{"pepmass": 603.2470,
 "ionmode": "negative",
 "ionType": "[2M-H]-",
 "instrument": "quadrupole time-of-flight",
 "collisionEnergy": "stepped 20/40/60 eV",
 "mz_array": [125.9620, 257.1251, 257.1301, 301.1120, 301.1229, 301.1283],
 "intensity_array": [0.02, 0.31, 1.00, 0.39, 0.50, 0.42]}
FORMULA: C16H18N2O4
GROUPS: carboxylic acid, benzene ring, pyrrolidine
SMILES: o1c(N2CC3COCCC3(C(=O)O)C2)nc2cc(C)ccc12
NAME: rac-(3aR,7aR)-2-(5-methyl-1,3-benzoxazol-2-yl)-octahydropyrano[3,4-c]pyrrole-7a-carboxylic acid
